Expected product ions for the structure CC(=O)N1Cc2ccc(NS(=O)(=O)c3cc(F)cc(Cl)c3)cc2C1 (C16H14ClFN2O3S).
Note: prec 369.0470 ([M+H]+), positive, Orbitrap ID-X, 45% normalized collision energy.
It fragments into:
{"peaks": [[106.0649, 3], [107.0727, 3], [132.0681, 3], [133.0759, 8], [134.0837, 13], [175.0868, 4], [176.0946, 100], [298.0112, 4]]}
